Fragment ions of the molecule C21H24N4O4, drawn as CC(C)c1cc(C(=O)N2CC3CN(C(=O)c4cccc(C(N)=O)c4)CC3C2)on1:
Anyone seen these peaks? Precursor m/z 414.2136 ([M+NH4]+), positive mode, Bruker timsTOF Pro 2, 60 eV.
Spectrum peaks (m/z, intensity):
mass: 243.1151 242.0804 214.0851 198.0182 186.0918 172.0505 172.0398 148.0401 144.0447 138.0574 133.0290 120.0446 105.0340 103.0176 92.0501 75.0229
Height: 8 11 12 7 24 10 33 100 29 8 50 54 17 9 21 11
assignment: - - - - - - [C10H6NO2+] [C8H6NO2+] [C9H6NO+] [C7H8NO2+] [C8H5O2+] [C7H6NO+] [C7H5O+] [C7H3O+] [C6H6N+] [C6H3+]
CCS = 279.8
